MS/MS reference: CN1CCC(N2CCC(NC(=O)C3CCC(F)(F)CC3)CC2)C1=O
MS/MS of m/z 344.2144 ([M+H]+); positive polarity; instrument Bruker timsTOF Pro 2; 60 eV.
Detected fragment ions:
77.039 (11, C6H5+), 79.055 (20), 82.065 (20, C5H8N+), 83.073 (11, C5H9N+), 98.060 (26, C5H8NO+), 99.062 (100, C6H8F+), 99.092 (60, C5H11N2+), 110.097 (60, C7H12N+), 112.113 (13, C7H14N+), 119.067 (12, C6H9F2+), 122.097 (18, C8H12N+), 124.076 (11), 127.087 (81, C6H11N2O+), 196.114 (20), 210.130 (10), 230.136 (12, C12H18F2NO+)
Collision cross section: 183.8
